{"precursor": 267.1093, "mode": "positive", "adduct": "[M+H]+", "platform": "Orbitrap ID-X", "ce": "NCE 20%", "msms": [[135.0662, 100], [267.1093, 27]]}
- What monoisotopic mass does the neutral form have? 266.1015
- What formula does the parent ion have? C11H15N4O4+
- Formula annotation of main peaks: 135.0662 C6H7N4+
- Determine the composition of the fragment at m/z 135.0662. C6H7N4+
- What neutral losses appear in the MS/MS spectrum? C5H8O4 (an anhydropentose) to 135.0662
- Formula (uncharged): C11H14N4O4
- How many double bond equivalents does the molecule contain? 7
- What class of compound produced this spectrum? Nucleosides, nucleotides, and analogues / Imidazole4,5-cpyridine ribonucleosides and ribonucleotides
- What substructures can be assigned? alcohol, pyridine, imidazole
- What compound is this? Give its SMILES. Nc1nccc2c1ncn2C1OC(CO)C(O)C1O
